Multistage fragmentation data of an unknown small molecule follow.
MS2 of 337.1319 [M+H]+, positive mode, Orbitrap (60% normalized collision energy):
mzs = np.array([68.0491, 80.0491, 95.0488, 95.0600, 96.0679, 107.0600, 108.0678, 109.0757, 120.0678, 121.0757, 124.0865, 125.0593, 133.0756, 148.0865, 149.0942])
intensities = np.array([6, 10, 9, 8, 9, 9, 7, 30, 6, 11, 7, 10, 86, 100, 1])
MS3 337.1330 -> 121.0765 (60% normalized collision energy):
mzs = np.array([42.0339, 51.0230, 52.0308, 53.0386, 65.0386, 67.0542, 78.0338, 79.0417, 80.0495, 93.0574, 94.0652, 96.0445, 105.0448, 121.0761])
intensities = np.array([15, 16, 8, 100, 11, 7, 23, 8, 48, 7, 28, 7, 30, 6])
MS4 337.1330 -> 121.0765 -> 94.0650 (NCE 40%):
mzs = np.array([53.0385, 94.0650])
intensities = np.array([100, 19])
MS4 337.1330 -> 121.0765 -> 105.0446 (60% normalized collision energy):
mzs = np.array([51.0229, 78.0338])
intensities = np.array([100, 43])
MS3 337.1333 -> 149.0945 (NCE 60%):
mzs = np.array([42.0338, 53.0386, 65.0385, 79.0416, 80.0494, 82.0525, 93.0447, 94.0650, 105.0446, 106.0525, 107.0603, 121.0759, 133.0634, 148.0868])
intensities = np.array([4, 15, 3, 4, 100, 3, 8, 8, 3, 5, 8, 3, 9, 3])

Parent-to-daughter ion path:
C15H21N4O3S+ -(C8H12N2O3S)-> C7H9N2+ -(CHN)-> C6H8N+
C15H21N4O3S+ -(C8H12N2O3S)-> C7H9N2+ -(CH4)-> C6H5N2+
C15H21N4O3S+ -(C7H10NO3S)-> C8H11N3+
{"formula": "C15H20N4O3S", "smiles": "c1c(C2CN(S(=O)(=O)c3cccc(OC)c3)CC2N)ncn1C"}
